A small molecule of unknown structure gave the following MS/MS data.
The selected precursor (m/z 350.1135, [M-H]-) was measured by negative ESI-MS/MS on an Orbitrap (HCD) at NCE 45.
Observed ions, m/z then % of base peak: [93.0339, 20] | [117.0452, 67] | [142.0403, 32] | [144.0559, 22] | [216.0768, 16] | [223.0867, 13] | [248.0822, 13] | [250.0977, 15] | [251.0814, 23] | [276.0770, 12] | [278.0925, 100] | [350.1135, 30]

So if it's [M-H]-, the molecule itself is 350.1135 + 1.0073 = 351.1208 Da.
Neutral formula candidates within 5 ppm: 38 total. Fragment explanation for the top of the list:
C13H18N7O3P -0.3 ppm, 100%
C14H18ClN7O2 -0.8 ppm, 100%
C12H14FN9O3 +1.2 ppm, 100%
C19H17N3O4 -3.2 ppm, 100%
C10H19FN7O4P -3.5 ppm, 90%
Tie-break: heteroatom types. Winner C19H17N3O4 (-3.2 ppm, RDBE 13); runner-up C13H18N7O3P needs more element kinds.
Explained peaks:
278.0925 C16H12N3O2-, loss of C3H4O2
216.0768 C11H10N3O2-, loss of C8H6O2
144.0559 C8H6N3-, loss of C11H10O4
142.0403 C8H4N3-, loss of C11H12O4
93.0339 C6H5O-, loss of C13H11N3O3
Assign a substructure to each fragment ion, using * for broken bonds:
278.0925 *c1nc(NCc2ccc3c(c2)OCO3)c2ccccc2n1
216.0768 *Nc1nc(C(=O)OCC)nc2ccccc12
144.0559 *Nc1nc(*)nc2ccccc12
142.0403 *Nc1nc(*)nc2ccccc12
Result: ETHYL 4-{[(2H-1,3-BENZODIOXOL-5-YL)METHYL]AMINO}QUINAZOLINE-2-CARBOXYLATE | C19H17N3O4 | CCOC(=O)c1nc(NCc2ccc3c(c2)OCO3)c2ccccc2n1
